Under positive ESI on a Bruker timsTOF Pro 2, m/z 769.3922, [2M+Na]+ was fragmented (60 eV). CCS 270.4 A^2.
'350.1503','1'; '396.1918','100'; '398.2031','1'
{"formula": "C20H27N3O4", "smiles": "CCOC(=O)Nc1cccc(NC(=O)C2CCCN(C(=O)C3CC3)C2)c1C"}
